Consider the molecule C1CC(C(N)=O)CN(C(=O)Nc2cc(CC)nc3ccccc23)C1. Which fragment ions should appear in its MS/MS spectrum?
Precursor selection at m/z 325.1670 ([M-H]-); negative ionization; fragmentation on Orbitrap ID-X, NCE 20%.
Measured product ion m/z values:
325.1671/73% 171.0920/48% 153.0663/6% 127.0871/100%
